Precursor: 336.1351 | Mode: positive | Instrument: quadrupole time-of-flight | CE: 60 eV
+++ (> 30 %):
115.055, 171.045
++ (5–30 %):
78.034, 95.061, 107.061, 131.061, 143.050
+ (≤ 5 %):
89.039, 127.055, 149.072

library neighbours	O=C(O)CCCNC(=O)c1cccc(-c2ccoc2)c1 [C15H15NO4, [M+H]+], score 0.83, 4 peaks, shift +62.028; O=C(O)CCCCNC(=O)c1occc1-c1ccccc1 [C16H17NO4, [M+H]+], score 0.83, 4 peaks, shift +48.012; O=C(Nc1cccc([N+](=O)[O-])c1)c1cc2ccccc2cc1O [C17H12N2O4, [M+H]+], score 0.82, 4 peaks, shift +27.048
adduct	[M+H]+
formula	C19H17N3O3
fragments	171.045 C11H7O2+, 115.055 C9H7+, 95.061 C5H7N2+
groups	amide; benzene ring; pyridine; furan
smiles	O=C(CCNC(=O)c1occc1-c1ccccc1)Nc1ccccn1
